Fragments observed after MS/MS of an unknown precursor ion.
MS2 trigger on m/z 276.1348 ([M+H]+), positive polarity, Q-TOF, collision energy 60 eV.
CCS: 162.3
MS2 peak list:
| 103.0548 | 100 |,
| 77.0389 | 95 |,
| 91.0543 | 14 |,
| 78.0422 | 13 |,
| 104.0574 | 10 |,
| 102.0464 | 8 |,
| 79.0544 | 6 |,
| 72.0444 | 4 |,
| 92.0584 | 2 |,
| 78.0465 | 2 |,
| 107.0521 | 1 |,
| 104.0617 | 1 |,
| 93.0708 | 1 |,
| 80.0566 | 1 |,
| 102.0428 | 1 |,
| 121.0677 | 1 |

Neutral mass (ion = [M+H]+): 276.1348 - 1.0073 = 275.1275 Da.
There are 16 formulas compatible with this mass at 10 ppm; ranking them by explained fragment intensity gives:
C14H17N3O3 +1.9 ppm, 99%
C8H18N7O2P +5.7 ppm, 99%
C12H14FN7 -7.1 ppm, 89%
Candidate C14H17N3O3 preferred (+1.9 ppm, RDBE 8); candidates such as C8H18N7O2P achieve the same coverage only with more heteroatom kinds.
What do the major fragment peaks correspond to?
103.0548 C8H7+, loss of C6H11N3O3
102.0464 C8H6+, loss of C6H12N3O3
91.0543 C7H7+, loss of C7H11N3O3; benzyl/tropylium
79.0544 C6H7+, loss of C8H11N3O3
77.0389 C6H5+, loss of C8H13N3O3; phenyl
Match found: C14H17N3O3 / c1cccc(C(CO)NC(=O)Nc2c(C)noc2C)c1
Stereochemical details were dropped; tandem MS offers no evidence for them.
